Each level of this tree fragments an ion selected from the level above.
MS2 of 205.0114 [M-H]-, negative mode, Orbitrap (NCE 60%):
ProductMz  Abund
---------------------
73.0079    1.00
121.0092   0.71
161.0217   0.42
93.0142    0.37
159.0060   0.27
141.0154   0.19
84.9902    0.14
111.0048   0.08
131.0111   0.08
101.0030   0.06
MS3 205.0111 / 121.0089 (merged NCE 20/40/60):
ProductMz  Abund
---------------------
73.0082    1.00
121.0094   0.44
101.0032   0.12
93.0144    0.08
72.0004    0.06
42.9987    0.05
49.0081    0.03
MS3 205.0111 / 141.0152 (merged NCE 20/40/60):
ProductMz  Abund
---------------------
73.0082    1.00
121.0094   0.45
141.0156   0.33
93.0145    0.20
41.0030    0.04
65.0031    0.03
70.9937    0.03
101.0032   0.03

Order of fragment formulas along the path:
C8H4F3O3-, minus CH2F2O2 gives C7H2FO-
C8H4F3O3-, minus CHFO2 gives C7H3F2O-
FORMULA	C8H5F3O3
SMILES	O=C(O)c1cc(O)cc(C(F)(F)F)c1
